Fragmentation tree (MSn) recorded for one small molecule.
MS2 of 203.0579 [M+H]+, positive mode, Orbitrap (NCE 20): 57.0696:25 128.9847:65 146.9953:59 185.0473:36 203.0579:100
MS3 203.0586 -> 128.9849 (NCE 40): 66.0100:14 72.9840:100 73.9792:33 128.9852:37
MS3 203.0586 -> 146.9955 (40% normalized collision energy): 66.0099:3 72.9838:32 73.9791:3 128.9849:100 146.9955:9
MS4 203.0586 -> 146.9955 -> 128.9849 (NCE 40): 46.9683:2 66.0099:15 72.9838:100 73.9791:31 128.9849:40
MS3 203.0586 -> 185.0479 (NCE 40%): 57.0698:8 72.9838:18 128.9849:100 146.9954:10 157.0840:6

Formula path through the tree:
C8H12ClN2O2+ -(C4H10O)-> C4H2ClN2O+
C8H12ClN2O2+ -(C4H8)-> C4H4ClN2O2+ -(H2O)-> C4H2ClN2O+
C8H12ClN2O2+ -(H2O)-> C8H10ClN2O+
{"formula": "C8H11ClN2O2", "smiles": "CCC(C)n1cc(Cl)c(C(=O)O)n1"}
